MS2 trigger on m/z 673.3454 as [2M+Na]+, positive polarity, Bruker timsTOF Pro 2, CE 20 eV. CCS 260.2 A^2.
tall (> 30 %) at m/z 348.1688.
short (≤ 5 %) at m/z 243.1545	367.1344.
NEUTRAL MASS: 325.1790
FORMULA: C19H23N3O2
